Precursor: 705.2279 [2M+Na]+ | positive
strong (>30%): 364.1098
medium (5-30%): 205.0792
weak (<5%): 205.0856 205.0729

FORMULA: C18H19N3O2S
FRAGMENTS: 205.0792 C11H13N2S+
GROUPS: amide, benzene ring, thiazole
SMILES: O=C(Cc1noc2ccccc12)NCCc1nc2c(s1)CCCC2
INSTRUMENT: Bruker timsTOF Pro 2
COLLISION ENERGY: 40 eV
CCS: 264.5
